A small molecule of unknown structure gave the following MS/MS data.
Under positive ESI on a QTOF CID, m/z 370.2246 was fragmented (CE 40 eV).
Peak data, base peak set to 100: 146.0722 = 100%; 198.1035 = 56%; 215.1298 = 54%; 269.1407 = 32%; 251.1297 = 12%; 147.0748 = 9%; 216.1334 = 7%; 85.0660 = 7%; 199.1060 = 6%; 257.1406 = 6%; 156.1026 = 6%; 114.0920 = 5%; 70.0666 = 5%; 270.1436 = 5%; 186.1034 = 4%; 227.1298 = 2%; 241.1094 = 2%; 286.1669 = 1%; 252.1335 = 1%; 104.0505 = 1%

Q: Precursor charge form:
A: [M+H]+
Q: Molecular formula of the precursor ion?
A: C20H28N5O2+
Q: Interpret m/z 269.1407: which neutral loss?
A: C5H11NO
Q: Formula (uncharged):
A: C20H27N5O2
Q: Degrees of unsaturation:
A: 10
Q: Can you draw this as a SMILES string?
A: c1(C2CCCN2C(=O)CCNC(=O)CC(C)C)nc(-c2ccccc2)n[nH]1
